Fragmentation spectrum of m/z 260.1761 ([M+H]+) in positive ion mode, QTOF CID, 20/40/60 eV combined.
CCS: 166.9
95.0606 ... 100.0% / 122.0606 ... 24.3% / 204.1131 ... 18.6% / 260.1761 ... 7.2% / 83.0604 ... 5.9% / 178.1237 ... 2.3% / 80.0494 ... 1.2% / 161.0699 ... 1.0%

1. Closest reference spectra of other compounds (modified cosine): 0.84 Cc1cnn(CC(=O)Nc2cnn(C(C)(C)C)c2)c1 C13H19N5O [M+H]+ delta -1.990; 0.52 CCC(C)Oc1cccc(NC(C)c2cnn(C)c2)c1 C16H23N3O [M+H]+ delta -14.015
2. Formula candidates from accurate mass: C15H21N3O (+1.4 ppm), C12H22FN3O2 (-3.0 ppm), C13H26NO2P (-5.0 ppm), C8H18FN9 (+7.3 ppm); 6 CHNOPSFCl formulas within 10 ppm
3. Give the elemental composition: C15H21N3O
4. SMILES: CCC(C)Oc1cccc(NCc2cnn(C)c2)c1
